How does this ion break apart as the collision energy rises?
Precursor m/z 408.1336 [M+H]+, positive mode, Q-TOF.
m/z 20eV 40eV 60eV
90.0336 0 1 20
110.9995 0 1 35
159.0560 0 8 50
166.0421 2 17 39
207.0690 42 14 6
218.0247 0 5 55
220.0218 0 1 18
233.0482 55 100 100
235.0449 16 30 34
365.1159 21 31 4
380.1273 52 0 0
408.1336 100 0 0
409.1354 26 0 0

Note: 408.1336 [C20H19ClN7O+] is the top peak at low CE, replaced by 233.0482 [C12H10ClN2O+] once the energy is high.
For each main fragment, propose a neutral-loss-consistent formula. 233.0482 C12H10ClN2O+, 207.0690 C11H12ClN2+, 110.9995 C6H4Cl+, 90.0336 C6H4N+
Identify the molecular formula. C20H18ClN7O
Predicted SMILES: C(=O)(Nc1cccc(-c2nnnn2C)c1)c1cnn(-c2cccc(Cl)c2)c1CC
